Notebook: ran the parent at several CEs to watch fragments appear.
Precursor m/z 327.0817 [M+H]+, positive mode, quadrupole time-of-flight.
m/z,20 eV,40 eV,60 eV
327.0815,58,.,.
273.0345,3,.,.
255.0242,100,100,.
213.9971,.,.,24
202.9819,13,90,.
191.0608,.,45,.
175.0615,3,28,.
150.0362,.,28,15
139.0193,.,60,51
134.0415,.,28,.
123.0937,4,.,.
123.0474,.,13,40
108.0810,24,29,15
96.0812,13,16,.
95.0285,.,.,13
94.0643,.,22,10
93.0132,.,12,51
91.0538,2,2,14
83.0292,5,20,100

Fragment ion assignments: 255.0242 C10H8FN2O3S+; 213.9971 C8H5FNO3S+; 202.9819 C7H4FO4S+; 139.0193 C7H4FO2+; 108.0810 C7H10N+; 96.0812 C6H10N+; 95.0285 C6H4F+; 94.0643 C6H8N+. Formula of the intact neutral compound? C14H15FN2O4S. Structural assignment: N#CCCN(CC1CC1)S(=O)(=O)c1ccc(C(=O)O)cc1F.
